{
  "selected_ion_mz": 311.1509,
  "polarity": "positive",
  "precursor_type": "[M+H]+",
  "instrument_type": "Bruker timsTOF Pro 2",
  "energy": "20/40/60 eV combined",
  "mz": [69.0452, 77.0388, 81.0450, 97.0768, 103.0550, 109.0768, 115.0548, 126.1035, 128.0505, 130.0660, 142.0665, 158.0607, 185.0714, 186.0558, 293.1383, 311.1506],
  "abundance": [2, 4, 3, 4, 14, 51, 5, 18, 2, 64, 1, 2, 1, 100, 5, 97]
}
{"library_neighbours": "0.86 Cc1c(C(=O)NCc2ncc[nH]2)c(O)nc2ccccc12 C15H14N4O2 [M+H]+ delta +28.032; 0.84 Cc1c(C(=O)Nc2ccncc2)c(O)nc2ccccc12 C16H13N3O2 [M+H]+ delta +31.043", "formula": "C17H18N4O2", "fragments": "186.0558 C11H8NO2+; 130.0660 C9H8N+; 126.1035 C6H12N3+; 109.0768 C6H9N2+; 77.0388 C6H5+", "name": "2-hydroxy-N-[2-(1H-imidazol-2-yl)propyl]-4-methylquinoline-3-carboxamide", "smiles": "Cc1c(C(=O)NCC(C)c2ncc[nH]2)c(O)nc2ccccc12"}
